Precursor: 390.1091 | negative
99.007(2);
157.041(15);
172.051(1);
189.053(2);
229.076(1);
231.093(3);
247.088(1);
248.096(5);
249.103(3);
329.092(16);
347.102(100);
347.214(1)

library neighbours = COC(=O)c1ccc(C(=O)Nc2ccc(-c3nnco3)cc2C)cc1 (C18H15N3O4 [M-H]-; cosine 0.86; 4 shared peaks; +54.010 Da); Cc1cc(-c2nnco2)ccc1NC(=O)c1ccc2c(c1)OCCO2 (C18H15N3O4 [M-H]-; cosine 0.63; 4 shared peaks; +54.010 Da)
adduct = [M-H]-
formula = C19H16F3N3O3
fragments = 157.041 C9H5N2O-
smiles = C(OCc1ccc(C(=O)Nc2ccc(-c3nnco3)cc2C)cc1)C(F)(F)F
name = N-[2-methyl-4-(1,3,4-oxadiazol-2-yl)phenyl]-4-[(2,2,2-trifluoroethoxy)methyl]benzamide
instrument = Bruker timsTOF Pro 2
collision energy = 40 eV
ccs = 197.1
